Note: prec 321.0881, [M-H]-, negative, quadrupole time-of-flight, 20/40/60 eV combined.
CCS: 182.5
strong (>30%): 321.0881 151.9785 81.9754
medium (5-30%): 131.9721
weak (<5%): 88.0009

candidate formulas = C13H17F3N2O2S (-2.8 ppm), C9H13F3N8S (+5.5 ppm), C14H10N8O2 (+8.4 ppm), C13H17ClF6 (+9.6 ppm); 75 CHNOPSFCl formulas within 10 ppm
formula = C13H17F3N2O2S
precursor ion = C13H16F3N2O2S-
fragments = 151.9785 C4HF3NS-; 131.9721 C4F2NS-; 81.9754 C3NS-
groups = amide; thiazole; trifluoromethyl
smiles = CC(C(=O)NCc1nc(C(F)(F)F)cs1)C1CCOCC1
name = 2-(oxan-4-yl)-N-{[4-(trifluoromethyl)-1,3-thiazol-2-yl]methyl}propanamide
